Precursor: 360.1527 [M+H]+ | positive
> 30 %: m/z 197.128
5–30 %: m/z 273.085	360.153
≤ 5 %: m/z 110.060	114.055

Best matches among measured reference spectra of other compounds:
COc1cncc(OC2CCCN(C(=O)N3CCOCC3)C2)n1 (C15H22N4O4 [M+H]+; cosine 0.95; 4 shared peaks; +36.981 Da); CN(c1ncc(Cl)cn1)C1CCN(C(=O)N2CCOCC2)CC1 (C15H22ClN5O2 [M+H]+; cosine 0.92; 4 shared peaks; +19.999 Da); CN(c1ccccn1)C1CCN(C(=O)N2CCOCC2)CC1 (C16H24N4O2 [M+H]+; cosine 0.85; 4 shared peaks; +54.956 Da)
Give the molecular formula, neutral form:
C16H20F3N3O3
In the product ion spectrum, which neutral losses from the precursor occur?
C4H9NO (morpholine) to 273.085
double_bond_equivalents:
7
Can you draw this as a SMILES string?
O=C(N1CCOCC1)N1CCC(COc2cccc(C(F)(F)F)n2)C1
MS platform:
Orbitrap ID-X
Which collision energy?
NCE 15%
